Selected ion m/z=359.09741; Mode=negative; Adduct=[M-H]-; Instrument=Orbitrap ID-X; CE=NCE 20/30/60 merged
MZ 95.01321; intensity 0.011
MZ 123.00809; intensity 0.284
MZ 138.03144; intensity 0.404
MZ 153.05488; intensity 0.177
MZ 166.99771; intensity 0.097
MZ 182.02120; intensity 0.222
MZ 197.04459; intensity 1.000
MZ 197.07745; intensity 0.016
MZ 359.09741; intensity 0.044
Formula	C15H20O10
Groups	carboxylic acid, alcohol, methoxy, glycoside, benzene ring
Name	Glucosyringic acid
Smiles	COc1cc(C(=O)O)cc(OC)c1OC1OC(CO)C(O)C(O)C1O
